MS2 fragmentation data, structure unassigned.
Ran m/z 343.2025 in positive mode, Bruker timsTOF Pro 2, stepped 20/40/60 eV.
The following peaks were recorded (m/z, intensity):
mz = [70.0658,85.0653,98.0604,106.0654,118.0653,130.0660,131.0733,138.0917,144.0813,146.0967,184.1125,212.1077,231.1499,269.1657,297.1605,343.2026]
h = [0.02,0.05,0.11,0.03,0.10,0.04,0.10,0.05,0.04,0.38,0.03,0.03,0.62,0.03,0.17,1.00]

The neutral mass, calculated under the [M+H]+ assumption, is 343.2025 - 1.0073 = 342.1952 Da.
Filtering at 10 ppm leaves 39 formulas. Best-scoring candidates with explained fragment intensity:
C20H26N2O3 +2.6 ppm, 97%
C14H27N6O2P +5.6 ppm, 95%
C13H23FN8O2 +7.1 ppm, 95%
C15H24F2N6O -8.0 ppm, 83%
Tied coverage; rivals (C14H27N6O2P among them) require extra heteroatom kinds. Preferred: C20H26N2O3, +2.6 ppm, RDBE 9.
Taking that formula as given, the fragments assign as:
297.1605 C18H21N2O2+, loss of ethanol (C2H6O)
231.1499 C14H19N2O+, loss of C6H8O2
146.0967 C10H12N+, loss of C10H15NO3
138.0917 C8H12NO+, loss of C12H15NO2
131.0733 C9H9N+, loss of C11H18NO3
130.0660 C9H8N+, loss of C11H19NO3
118.0653 C8H8N+, loss of C12H19NO3
98.0604 C5H8NO+, loss of C15H19NO2
85.0653 C5H9O+, loss of C15H18N2O2
Candidate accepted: CCOC1CC1C(=O)N1CC(CCN2CCCC2=O)c2ccccc21, C20H26N2O3.
